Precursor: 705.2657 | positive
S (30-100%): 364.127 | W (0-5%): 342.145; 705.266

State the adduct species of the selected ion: [2M+Na]+
Proposed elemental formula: C18H19N3O4
Which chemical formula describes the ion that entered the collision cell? C36H38N6NaO8+
Peak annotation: 364.127 C18H19N3NaO4+
Instrument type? Bruker timsTOF Pro 2
CE: 20/40/60 eV combined
CCS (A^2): 255.3
